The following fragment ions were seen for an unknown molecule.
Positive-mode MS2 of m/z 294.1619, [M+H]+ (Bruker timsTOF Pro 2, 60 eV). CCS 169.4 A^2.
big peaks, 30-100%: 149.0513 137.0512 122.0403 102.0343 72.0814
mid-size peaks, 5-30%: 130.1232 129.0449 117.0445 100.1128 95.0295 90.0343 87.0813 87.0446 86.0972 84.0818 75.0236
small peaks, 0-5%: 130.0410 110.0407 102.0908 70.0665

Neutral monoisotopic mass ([M+H]+): 294.1619 - 1.0073 = 293.1546 Da
Candidates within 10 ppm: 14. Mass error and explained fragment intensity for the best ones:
C16H24NO2P +0.5 ppm, 77%
C15H20FN3O2 +2.3 ppm, 99%
C15H23N3OS -5.3 ppm, 49%
C18H19N3O +6.2 ppm, 49%
C10H23N5O3S +8.4 ppm, 73%
Since C15H20FN3O2 explains more fragment intensity than any rival, it was chosen (+2.3 ppm, RDBE 7).
Product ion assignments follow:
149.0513 C8H6FN2+, loss of C7H15NO2
137.0512 C7H6FN2+, loss of C8H15NO2
129.0449 C8H5N2+, loss of C7H16FNO2
102.0343 C7H4N+, loss of C8H17FN2O2
72.0814 C4H10N+, loss of C11H11FN2O2
Annotated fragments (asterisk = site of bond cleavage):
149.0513 *Cc1nc2c(F)cccc2[nH]1
137.0512 *c1nc2c(F)cccc2[nH]1
129.0449 *Cc1nc2c(*)cccc2[nH]1
72.0814 *N(C)C(*)(C)C
Solution: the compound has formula C15H20FN3O2 and SMILES CCOC(=O)C(C)(C)N(C)Cc1nc2c(F)cccc2[nH]1.
